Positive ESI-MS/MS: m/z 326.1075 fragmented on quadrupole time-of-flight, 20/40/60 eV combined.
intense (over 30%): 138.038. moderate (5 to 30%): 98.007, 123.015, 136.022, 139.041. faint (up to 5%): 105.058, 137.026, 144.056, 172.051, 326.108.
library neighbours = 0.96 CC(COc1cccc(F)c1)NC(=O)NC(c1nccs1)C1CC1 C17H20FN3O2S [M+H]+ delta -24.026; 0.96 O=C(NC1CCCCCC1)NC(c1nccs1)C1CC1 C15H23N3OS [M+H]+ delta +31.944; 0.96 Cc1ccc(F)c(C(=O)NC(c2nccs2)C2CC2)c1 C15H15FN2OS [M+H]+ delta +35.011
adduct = [M+H]+
formula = C16H15N5OS
fragments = 138.038 C7H8NS+; 136.022 C7H6NS+; 123.015 C6H5NS+
groups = amide, benzene ring, thiazole
smiles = O=C(NC(c1nccs1)C1CC1)c1cccc(-n2cncn2)c1
